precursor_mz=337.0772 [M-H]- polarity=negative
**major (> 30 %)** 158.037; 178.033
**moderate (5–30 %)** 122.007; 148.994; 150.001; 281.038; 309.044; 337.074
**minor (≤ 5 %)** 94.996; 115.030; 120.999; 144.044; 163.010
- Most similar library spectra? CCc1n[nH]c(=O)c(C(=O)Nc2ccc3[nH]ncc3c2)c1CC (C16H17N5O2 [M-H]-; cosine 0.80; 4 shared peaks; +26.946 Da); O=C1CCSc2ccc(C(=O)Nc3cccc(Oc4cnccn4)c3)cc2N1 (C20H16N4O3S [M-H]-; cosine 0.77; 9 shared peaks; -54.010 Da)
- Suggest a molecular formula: C17H14N4O2S
- Deduce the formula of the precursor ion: C17H13N4O2S-
- Identify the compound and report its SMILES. O=C(Nc1ccc2[nH]ncc2c1)c1ccc2c(c1)NC(=O)CCS2
- Instrument: Bruker timsTOF Pro 2
- CE: 40 eV
- CCS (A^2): 185.8
